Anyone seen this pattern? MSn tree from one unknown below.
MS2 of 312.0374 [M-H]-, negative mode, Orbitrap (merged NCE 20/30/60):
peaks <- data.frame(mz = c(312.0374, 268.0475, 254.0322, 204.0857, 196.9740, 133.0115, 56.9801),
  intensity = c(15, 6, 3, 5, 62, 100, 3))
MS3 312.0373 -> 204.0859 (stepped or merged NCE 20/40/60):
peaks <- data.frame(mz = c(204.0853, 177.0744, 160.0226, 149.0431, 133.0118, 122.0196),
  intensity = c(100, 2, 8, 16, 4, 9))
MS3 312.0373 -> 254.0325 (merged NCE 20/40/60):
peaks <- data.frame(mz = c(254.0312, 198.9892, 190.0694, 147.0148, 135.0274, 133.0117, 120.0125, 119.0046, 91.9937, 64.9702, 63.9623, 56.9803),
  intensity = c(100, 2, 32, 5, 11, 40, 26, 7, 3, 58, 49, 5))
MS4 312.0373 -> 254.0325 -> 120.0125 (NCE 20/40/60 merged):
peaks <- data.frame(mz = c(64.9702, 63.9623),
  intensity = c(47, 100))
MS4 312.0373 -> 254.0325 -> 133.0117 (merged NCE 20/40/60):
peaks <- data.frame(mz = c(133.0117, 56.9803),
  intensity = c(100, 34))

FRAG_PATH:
C13H14NO4S2- -(C2H2O2)-> C11H12NO2S2- -(C8H6S)-> C3H6NO2S-
C13H14NO4S2- -(C2H2O2)-> C11H12NO2S2- -(C3H7NO2S)-> C8H5S-
Formula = C13H15NO4S2
Smiles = CCCN(CC(=O)O)S(=O)(=O)c1csc2ccccc12
